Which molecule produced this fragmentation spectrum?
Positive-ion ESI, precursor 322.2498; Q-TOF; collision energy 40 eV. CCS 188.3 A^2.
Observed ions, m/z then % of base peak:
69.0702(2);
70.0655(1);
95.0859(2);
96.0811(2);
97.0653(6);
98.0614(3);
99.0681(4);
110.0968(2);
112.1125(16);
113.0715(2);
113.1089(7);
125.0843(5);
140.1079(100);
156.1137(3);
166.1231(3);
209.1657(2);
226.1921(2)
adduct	[M+H]+
formula	C18H31N3O2
smiles	CC(C(=O)NCCN1CCN(C(=O)C(C)C2CC2)CC1)C1CC1
